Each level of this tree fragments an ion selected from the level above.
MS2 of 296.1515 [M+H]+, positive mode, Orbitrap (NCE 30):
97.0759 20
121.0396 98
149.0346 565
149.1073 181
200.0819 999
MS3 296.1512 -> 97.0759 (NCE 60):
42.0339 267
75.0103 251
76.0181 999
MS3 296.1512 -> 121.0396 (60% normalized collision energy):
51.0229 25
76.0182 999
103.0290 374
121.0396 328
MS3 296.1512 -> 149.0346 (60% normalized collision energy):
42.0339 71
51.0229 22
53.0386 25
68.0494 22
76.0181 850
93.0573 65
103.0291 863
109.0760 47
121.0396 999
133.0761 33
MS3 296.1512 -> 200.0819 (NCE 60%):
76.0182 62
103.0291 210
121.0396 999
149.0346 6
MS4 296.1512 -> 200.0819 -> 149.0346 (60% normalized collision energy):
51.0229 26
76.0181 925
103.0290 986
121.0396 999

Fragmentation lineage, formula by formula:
C16H18N5O+ -(C11H9N3O)-> C5H9N2+
C16H18N5O+ -(C10H13N3)-> C6H5N2O+
C16H18N5O+ -(C5H8N2)-> C11H10N3O+
1. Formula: C16H17N5O
2. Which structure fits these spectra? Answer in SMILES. Cc1n[nH]c(C)c1C1CCCN1C(=O)c1ccc(C#N)cn1
